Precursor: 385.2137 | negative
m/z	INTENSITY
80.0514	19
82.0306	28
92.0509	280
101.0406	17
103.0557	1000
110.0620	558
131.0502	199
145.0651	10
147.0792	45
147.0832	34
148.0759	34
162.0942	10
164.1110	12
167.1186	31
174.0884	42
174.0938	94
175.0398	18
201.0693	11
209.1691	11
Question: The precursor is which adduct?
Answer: [M-H]-
Question: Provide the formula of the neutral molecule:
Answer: C22H30N2O4
Question: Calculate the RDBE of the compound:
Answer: 9
Question: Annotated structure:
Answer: CC1CCCN(C(=O)C2CCN(C(=O)CC(C(=O)O)c3ccccc3)CC2)C1
Question: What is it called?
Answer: 4-[4-(3-methylpiperidine-1-carbonyl)piperidin-1-yl]-4-oxo-2-phenylbutanoic acid
Question: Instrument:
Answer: Bruker timsTOF Pro 2
Question: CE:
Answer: 60 eV
Question: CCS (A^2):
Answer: 196.7
